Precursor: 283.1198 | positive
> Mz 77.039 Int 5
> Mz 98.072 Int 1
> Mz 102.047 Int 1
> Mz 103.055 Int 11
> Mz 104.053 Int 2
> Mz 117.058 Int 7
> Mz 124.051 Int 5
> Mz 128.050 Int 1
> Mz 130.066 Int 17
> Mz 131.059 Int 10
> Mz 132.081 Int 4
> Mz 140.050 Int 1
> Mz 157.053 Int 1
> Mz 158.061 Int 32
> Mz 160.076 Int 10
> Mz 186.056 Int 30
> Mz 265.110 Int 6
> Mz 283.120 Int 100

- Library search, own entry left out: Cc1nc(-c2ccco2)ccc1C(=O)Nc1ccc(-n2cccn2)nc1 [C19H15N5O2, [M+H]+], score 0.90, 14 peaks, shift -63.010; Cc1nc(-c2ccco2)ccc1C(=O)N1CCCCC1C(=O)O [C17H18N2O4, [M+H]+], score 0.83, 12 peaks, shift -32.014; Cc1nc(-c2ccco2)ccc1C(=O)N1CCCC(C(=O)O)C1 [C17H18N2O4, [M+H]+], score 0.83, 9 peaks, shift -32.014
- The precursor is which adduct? [M+H]+
- What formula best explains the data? C15H14N4O2
- how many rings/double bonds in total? 11
- Tentative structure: Cc1nc(-c2ccco2)ccc1C(=O)Nc1ccn(C)n1
- Instrument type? Bruker timsTOF Pro 2
- Energy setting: stepped 20/40/60 eV
- Collision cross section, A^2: 165.2
